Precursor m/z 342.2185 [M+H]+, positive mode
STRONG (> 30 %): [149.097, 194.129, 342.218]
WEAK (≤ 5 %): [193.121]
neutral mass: 341.2103
formula: C20H27N3O2
fragments: 194.129 C10H16N3O+, 149.097 C10H13O+
smiles: CCC(c1ccncc1)N(C)C(=O)NC(C)c1cc(C)ccc1OC
instrument: Bruker timsTOF Pro 2
collision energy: 20 eV
ccs: 186.9
